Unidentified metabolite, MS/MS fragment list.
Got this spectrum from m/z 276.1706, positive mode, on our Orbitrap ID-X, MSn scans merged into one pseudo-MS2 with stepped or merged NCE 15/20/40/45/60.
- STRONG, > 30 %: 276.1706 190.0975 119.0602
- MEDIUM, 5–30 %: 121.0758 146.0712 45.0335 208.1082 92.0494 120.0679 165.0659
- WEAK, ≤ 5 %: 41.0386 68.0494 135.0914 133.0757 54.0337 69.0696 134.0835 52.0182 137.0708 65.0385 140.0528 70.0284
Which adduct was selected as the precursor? [M+H]+
Formula: C15H21N3O2
Please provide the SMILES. CCC1(C)COCCN1C(=O)c1ccnc(C2CC2)n1
